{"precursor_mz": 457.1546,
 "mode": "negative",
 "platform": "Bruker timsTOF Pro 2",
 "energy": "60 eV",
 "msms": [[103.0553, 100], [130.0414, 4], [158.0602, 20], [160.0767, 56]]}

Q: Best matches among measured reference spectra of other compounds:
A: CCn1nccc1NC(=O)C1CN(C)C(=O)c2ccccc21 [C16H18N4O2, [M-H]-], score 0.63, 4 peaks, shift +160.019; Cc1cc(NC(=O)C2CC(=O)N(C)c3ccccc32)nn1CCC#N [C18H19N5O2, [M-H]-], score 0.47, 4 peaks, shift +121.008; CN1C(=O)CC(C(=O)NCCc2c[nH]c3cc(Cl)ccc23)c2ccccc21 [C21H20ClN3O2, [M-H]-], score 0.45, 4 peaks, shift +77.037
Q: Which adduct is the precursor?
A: [M+HCOO]-
Q: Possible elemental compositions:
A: C23H25ClN2O3 (+2.5 ppm), C22H25N2O4P (+2.9 ppm), C14H30ClN6O2PS (-3.2 ppm), C17H23F2N6O2P (-5.9 ppm), C24H26FO3P (-9.6 ppm); 156 CHNOPSFCl formulas within 10 ppm
Q: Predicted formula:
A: C23H25ClN2O3
Q: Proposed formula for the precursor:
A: C24H26ClN2O5-
Q: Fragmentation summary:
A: 160.0767 C10H10NO-; 158.0602 C10H8NO-; 103.0553 C8H7-
Q: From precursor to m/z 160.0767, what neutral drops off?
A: C14H16ClNO4
Q: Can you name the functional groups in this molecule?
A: amide, lactam, benzene ring, aryl chloride
Q: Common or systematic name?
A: N-{[4-(3-chlorophenyl)oxan-4-yl]methyl}-2-methyl-1-oxo-1,2,3,4-tetrahydroisoquinoline-4-carboxamide
Q: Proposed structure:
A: CN1CC(C(=O)NCC2(c3cccc(Cl)c3)CCOCC2)c2ccccc2C1=O
